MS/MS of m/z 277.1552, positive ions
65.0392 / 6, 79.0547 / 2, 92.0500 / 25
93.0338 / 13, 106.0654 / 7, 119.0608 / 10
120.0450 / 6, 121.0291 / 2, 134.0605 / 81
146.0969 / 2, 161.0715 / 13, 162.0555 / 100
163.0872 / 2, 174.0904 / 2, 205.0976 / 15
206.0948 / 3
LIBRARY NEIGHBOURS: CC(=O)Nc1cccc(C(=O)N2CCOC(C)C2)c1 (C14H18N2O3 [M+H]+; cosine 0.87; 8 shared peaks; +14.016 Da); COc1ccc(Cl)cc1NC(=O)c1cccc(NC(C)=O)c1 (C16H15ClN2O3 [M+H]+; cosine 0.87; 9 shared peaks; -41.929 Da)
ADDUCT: [M+H]+
NEUTRAL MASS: 276.1474
FORMULA: C15H20N2O3
SMILES: CC1(C)COCCN1C(=O)c1cccc(NC(C)=O)c1
INSTRUMENT: Bruker timsTOF Pro 2
COLLISION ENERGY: 40 eV
CCS: 164.8
